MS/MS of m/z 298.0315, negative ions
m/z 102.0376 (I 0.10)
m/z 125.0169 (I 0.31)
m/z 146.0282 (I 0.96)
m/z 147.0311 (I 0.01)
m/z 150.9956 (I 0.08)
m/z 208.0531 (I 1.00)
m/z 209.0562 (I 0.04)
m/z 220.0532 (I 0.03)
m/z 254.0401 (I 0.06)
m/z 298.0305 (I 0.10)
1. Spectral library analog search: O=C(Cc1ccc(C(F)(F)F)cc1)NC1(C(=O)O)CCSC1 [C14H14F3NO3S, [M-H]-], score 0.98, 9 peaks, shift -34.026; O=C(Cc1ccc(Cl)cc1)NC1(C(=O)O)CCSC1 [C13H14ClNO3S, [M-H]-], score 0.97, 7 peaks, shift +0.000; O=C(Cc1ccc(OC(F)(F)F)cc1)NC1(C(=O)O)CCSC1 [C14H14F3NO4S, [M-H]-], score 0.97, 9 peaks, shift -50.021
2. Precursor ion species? [M-H]-
3. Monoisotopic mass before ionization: 299.0383
4. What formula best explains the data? C13H14ClNO3S
5. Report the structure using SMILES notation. O=C(Cc1cccc(Cl)c1)NC1(C(=O)O)CCSC1
6. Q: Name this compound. 3-[2-(3-chlorophenyl)acetamido]thiolane-3-carboxylic acid
7. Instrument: Bruker timsTOF Pro 2
8. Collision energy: 20 eV
9. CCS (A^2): 172.1
